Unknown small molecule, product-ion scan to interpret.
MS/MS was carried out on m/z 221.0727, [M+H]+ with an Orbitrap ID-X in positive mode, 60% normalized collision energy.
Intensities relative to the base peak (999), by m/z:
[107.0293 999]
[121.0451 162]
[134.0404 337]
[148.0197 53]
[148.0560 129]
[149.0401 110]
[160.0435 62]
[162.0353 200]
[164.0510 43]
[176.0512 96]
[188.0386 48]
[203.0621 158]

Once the [M+H]+ adduct is accounted for, M = 221.0727 - 1.0073 = 220.0654 Da.
Candidates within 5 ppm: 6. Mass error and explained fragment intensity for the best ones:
C13H13ClO -0.3 ppm, 0%
C12H13O2P +0.5 ppm, 9%
C6H12F4N2S -1.4 ppm, 0%
C11H9FN2O2 +2.8 ppm, 100%
m/z 107.0293 fits C11H9FN2O2 (as C7H4F+) and rules out C12H13O2P.
C11H9FN2O2 accounts for the largest share of fragment intensity and is selected (+2.8 ppm, RDBE 8).
Fragment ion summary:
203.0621 C11H8FN2O+, loss of water (H2O)
188.0386 C10H5FN2O+, loss of CH5O
160.0435 C9H5FN2+, loss of C2H5O2
107.0293 C7H4F+, loss of C4H6N2O2
Putative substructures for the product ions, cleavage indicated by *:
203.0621 *C(=O)c1ccc(F)cc1-c1cncn1C
188.0386 *C(=O)c1ccc(F)cc1-c1cncn1*
160.0435 *c1ccc(F)cc1-c1cncn1*
Correct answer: Cn1cncc1-c1cc(F)ccc1C(=O)O with formula C11H9FN2O2
